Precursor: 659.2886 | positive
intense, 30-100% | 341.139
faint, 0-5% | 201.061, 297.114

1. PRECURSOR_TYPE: [2M+Na]+
2. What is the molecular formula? C16H19FN4O2
3. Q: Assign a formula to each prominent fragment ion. 341.139 C16H19FN4NaO2+
4. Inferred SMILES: CC1Cc2c(C(=O)NCCc3ncccc3F)n[nH]c2C(C)O1
5. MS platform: Bruker timsTOF Pro 2
6. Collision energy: 60 eV
7. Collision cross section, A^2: 258.1
